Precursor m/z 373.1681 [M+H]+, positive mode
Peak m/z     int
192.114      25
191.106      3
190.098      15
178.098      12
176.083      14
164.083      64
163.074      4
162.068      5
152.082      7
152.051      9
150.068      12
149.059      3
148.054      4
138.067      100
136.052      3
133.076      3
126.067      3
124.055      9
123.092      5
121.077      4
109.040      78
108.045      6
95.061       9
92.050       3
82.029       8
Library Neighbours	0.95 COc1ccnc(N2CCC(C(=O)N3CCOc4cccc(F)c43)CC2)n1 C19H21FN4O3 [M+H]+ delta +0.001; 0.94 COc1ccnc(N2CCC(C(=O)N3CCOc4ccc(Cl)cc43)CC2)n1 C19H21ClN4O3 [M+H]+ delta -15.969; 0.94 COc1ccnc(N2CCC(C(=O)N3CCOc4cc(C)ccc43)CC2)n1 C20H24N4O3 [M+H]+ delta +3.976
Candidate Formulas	C17H26FN2O4P (-1.6 ppm), C19H21FN4O3 (+2.8 ppm), C19H30ClO3P (-3.5 ppm), C19H29FO2S2 (+4.1 ppm), C11H25FN6O5S (+4.6 ppm); 83 CHNOPSFCl formulas within 10 ppm
Formula	C19H21FN4O3
Smiles	COc1ccnc(N2CCC(C(=O)N3CCOc4ccc(F)cc43)CC2)n1
Instrument	Bruker timsTOF Pro 2
Collision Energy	60 eV
Ccs	188.3
